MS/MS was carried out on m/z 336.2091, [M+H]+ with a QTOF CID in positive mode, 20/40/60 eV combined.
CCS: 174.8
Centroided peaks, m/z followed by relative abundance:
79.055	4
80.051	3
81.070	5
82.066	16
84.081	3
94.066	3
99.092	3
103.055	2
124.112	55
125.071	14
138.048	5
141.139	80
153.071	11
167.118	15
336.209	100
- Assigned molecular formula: C18H26FN3O2
- Structure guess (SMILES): COc1ccc(CCNC(=O)NC2CC(C)N(C3CC3)C2)cc1F
